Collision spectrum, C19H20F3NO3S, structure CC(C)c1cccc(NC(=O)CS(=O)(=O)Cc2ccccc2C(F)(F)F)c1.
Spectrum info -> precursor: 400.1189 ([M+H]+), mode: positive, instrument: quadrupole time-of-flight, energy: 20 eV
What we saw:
productMz: [400.119, 159.043, 136.113, 336.157, 382.109, 380.114, 234.091, 254.098, 360.106, 224.074, 316.151, 254.134]
ab: [100, 64, 46, 31, 26, 26, 23, 22, 16, 15, 15, 15]
assignment: ["C19H21F3NO3S+", "C8H6F3+", null, null, "C19H19F3NO2S+", "C19H20F2NO3S+", null, null, "C19H19FNO3S+", "C11H14NO2S+", null, null]
Ion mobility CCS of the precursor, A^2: 187.9
